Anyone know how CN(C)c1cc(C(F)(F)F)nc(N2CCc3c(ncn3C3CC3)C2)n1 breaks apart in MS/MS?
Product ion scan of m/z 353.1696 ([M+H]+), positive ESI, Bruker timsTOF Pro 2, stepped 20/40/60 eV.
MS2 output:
INTENSE (over 30%): 219.0856 [C8H10F3N4+], 353.1704 [C16H20F3N6+]
MODERATE (5 to 30%): 135.0921 [C8H11N2+], 161.0324 [C6H4F3N2+], 170.0527 [C7H6F2N3+], 190.0590 [C7H7F3N3+]
Collision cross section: 183.7
